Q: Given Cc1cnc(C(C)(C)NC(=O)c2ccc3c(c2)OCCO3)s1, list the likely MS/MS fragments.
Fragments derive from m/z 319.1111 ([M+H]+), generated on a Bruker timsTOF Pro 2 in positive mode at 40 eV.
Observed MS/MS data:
productMz 73.0114, rel 0.07
productMz 100.0221, rel 0.03, ion C4H6NS+
productMz 107.0134, rel 0.03, ion C6H3O2+
productMz 135.0446, rel 0.07, ion C8H7O2+
productMz 137.0602, rel 0.03, ion C8H9O2+
productMz 140.0533, rel 1.00, ion C7H10NS+
productMz 163.0395, rel 0.34, ion C9H7O3+
Collision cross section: 176.8
